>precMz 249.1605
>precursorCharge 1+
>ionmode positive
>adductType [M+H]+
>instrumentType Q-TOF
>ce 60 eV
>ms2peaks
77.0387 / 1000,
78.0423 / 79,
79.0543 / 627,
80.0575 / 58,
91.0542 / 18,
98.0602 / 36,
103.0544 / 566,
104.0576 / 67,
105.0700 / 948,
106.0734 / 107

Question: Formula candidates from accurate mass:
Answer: C7H20N8S (+0.2 ppm), C14H20N2O2 (+3.0 ppm), C12H25O3P (-3.7 ppm), C13H25ClO2 (-4.4 ppm), C7H17FN8O (+9.2 ppm); 7 CHNOPSFCl formulas within 10 ppm
Question: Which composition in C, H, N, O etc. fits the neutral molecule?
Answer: C14H20N2O2
Question: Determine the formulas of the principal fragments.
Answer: 105.0700 C8H9+; 103.0544 C8H7+; 98.0602 C5H8NO+; 79.0543 C6H7+; 77.0387 C6H5+
Question: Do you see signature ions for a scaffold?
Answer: 77.0387 = phenyl
Question: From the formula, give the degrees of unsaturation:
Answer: 6
Question: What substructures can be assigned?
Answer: amide; tertiary amine; benzene ring; morpholine
Question: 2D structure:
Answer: NC(=O)C1C(C)OCCN1CCc1ccccc1
